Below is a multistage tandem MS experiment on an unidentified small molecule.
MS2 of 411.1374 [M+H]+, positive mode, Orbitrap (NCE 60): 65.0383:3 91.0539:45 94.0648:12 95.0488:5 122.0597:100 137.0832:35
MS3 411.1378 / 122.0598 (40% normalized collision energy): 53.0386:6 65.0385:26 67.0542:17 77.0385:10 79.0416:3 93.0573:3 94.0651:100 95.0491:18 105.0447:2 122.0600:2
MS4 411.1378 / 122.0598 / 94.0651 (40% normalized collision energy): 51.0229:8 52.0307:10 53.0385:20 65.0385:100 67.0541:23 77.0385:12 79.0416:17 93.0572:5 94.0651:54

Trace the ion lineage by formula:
C22H23N2O4S+, minus C15H15NO3S gives C7H8NO+, minus CO gives C6H8N+
FORMULA	C22H22N2O4S
SMILES	COc1ccccc1N(C)S(=O)(=O)c1ccc(C(=O)NCc2ccccc2)cc1
